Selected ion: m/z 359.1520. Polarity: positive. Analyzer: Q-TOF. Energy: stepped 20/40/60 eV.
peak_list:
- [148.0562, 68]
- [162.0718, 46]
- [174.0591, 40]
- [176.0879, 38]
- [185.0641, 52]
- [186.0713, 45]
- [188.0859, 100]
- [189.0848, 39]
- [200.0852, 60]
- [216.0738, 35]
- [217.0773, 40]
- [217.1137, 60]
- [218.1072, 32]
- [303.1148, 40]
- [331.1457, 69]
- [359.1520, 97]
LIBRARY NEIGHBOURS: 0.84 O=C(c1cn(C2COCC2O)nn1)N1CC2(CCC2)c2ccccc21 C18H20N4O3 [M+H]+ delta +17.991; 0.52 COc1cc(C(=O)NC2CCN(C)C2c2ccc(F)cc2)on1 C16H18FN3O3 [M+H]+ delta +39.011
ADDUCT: [M+H]+
FORMULA: C18H19FN4O3
FRAGMENTS: 188.0859 C12H11FN+, 186.0713 C12H9FN+, 185.0641 C12H8FN+, 176.0879 C11H11FN+, 162.0718 C10H9FN+, 148.0562 C9H7FN+
SMILES: O=C(c1cn(C2COCC2O)nn1)N1CC2(CCC2)c2c(F)cccc21
